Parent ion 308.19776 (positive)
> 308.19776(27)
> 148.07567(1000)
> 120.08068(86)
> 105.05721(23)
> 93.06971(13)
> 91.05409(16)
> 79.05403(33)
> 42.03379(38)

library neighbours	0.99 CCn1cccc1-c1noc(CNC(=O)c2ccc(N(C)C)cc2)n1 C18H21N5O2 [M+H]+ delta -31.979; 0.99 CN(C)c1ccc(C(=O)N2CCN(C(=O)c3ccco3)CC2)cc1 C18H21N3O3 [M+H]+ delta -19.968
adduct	[M+H]+
neutral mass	307.1896
formula	C16H25N3O3
precursor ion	C16H26N3O3+
smiles	CN(C)c1ccc(C(=O)NCCCCCCC(=O)NO)cc1
instrument	Orbitrap ID-X
collision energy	merged NCE 15/20/60
